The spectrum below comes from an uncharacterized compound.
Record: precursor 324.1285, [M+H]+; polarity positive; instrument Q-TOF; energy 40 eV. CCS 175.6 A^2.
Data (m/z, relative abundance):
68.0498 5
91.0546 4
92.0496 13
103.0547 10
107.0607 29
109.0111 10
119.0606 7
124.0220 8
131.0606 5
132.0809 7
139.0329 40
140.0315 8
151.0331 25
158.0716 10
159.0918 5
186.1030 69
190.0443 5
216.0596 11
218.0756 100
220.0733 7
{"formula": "C17H17N5S", "smiles": "CC(Sc1nc(C2CC2)n(-c2ccccc2)n1)c1ncccn1", "name": "2-{1-[(5-cyclopropyl-1-phenyl-1H-1,2,4-triazol-3-yl)sulfanyl]ethyl}pyrimidine"}
